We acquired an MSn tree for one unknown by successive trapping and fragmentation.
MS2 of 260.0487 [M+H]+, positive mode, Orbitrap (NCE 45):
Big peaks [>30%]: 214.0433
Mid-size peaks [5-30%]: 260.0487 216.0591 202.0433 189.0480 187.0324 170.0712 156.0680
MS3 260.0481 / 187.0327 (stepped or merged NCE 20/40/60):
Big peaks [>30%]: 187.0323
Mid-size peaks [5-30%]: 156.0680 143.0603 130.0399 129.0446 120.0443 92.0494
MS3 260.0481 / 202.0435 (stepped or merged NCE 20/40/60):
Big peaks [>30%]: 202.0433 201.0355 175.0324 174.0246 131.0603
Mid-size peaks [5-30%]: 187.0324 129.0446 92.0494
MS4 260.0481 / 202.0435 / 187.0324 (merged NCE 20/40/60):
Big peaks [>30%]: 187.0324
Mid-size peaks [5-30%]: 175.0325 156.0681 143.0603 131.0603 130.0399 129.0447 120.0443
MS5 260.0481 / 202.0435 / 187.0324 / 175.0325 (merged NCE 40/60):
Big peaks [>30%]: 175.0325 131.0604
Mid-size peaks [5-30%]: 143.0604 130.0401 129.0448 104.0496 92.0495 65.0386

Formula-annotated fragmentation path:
C12H10N3O2S+, minus C2H2O2 gives C10H8N3S+, minus HN gives C10H7N2S+, minus C gives C9H7N2S+
{"formula": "C12H9N3O2S", "smiles": "O=C([O-])C[n+]1c(-c2cscn2)[nH]c2ccccc21", "name": "[2-(1,3-thiazol-4-yl)-1H-benzimidazol-1-yl]acetic acid"}
